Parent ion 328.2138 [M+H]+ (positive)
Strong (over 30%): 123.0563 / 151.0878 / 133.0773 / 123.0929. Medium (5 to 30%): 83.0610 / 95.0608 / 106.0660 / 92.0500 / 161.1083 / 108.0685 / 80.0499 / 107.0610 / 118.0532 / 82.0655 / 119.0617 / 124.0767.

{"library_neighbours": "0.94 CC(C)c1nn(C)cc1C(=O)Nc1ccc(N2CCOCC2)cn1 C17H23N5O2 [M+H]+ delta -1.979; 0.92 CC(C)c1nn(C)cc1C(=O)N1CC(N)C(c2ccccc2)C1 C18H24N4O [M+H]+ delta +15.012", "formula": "C18H25N5O", "fragments": "151.0878 C8H11N2O+; 133.0773 C8H9N2+; 123.0563 C6H7N2O+", "smiles": "CC(C)c1nn(C)cc1C(=O)Nc1ccc(N2CCCCC2)cn1", "instrument": "Bruker timsTOF Pro 2", "collision_energy": "60 eV", "ccs": "188.0"}
